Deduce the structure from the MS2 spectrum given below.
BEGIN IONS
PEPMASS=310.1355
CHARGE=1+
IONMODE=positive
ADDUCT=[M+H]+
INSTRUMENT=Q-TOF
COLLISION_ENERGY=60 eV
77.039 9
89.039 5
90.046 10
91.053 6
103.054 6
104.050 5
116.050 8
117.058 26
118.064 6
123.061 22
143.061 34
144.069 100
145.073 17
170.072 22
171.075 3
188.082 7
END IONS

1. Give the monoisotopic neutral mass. 309.1277
2. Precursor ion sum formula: C18H17FN3O+
3. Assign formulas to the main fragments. 170.072 C10H8N3+, 144.069 C9H8N2+, 143.061 C9H7N2+, 123.061 C8H8F+, 117.058 C8H7N+
4. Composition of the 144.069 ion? C9H8N2+
5. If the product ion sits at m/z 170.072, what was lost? C8H9FO
6. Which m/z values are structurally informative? 91.053 = benzyl/tropylium; 77.039 = phenyl
7. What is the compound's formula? C18H16FN3O
8. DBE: 12
9. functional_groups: amide, benzene ring, imidazole, aryl fluoride
10. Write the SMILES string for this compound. Cc1cc(CNC(=O)c2ccc(-n3ccnc3)cc2)ccc1F
